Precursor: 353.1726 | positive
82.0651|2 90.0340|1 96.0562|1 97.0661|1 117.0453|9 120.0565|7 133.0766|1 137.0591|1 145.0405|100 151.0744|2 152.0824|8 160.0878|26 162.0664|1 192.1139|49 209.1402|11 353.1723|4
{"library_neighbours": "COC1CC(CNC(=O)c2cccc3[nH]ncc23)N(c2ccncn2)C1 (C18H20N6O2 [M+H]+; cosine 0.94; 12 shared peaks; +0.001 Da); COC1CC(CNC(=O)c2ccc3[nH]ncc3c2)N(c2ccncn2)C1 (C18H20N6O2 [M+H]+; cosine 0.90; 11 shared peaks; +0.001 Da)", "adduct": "[M+H]+", "candidate_formulas": "C11H25F4N4O2P (+0.6 ppm), C18H20N6O2 (+1.6 ppm), C15H21FN6O3 (-1.7 ppm), C15H26F6S (-1.8 ppm); 59 CHNOPSFCl formulas within 10 ppm", "formula": "C18H20N6O2", "fragments": "209.1402 C10H17N4O+, 192.1139 C10H14N3O+, 160.0878 C9H10N3+, 145.0405 C8H5N2O+, 117.0453 C7H5N2+", "groups": "amide, methoxy, benzene ring, pyrrolidine, imidazole, pyrimidine", "smiles": "COC1CC(CNC(=O)c2cccc3[nH]cnc23)N(c2ccncn2)C1", "instrument": "Bruker timsTOF Pro 2", "collision_energy": "40 eV", "ccs": "183.6"}
